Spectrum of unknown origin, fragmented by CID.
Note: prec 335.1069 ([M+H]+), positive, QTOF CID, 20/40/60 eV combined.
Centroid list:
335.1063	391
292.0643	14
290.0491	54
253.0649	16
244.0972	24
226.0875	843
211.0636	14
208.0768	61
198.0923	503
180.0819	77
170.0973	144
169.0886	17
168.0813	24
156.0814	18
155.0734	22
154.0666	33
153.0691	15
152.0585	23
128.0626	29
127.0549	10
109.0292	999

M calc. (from [M+H]+): 335.1069 - 1.0073 = 334.0996 Da
Mass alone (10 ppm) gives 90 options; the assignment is C16H18N2O4S, error +2.7 ppm, RDBE 9.
Fragment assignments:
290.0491 C14H12NO4S+, loss of dimethylamine or ethylamine (C2H7N)
226.0875 C14H12NO2+, loss of C2H7NO2S
208.0768 C14H10NO+, loss of C2H9NO3S
198.0923 C13H12NO+, loss of C3H7NO3S
180.0819 C13H10N+, loss of C3H9NO4S
170.0973 C12H12N+, loss of C4H7NO4S
154.0666 C11H8N+, loss of C5H11NO4S
109.0292 C6H5O2+, loss of C10H14N2O2S
Candidate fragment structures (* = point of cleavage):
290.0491 *S(=O)(=O)c1ccc2c(c1)N(C(=O)c1ccoc1C)CC2
226.0875 *c1ccc2c(c1)N(C(=O)c1ccoc1C)CC2
109.0292 *C(=O)c1ccoc1C
So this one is N-ethyl-1-(2-methylfuran-3-carbonyl)-2,3-dihydro-1H-indole-6-sulfonamide, C16H18N2O4S, with SMILES c1c(S(=O)(=O)NCC)ccc2c1N(C(=O)c1ccoc1C)CC2.
